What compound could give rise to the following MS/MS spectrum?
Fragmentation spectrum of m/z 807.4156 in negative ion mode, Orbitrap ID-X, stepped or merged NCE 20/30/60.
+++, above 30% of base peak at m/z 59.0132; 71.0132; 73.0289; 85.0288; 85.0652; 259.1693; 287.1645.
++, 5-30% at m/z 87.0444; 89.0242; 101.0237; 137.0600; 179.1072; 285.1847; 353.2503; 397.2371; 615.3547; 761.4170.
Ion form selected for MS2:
[M+HCOO]-
Mass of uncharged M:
762.4190
Proposed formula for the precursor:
C42H63O15-
Give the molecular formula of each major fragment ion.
259.1693 C17H23O2-, 85.0652 C5H9O-, 85.0288 C4H5O2-, 71.0132 C3H3O2-, 59.0132 C2H3O2-
Composition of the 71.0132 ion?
C3H3O2-
Q: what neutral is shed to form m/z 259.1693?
C25H40O13
Are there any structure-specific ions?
59.0132 = acetate or sugar cross-ring ion
From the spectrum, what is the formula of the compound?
C41H62O13
RDBE:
11
How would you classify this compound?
Lipids and lipid-like molecules / Steroids and steroid derivatives
NP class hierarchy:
Terpenoids > Triterpenoids > Cucurbitane triterpenoids
Functional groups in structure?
ketone; alcohol; glycoside; steroid-type tetracycle
Structure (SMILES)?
CC(C)C1=CC(=O)C(C)(C2C(O)CC3(C)C4CC=C5C(CCC(OC6OCC(O)C(O)C6OC6OC(C)C(O)C(O)C6O)C5(C)C)C4(C)C(=O)CC23C)O1
Identified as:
Picfeltarraenin IA
Organism(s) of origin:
Picria felterrae
